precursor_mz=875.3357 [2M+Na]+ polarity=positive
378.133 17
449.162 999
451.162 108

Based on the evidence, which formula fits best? C22H26N4O3S. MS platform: Bruker timsTOF Pro 2. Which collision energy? 40 eV. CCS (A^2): 284.0.
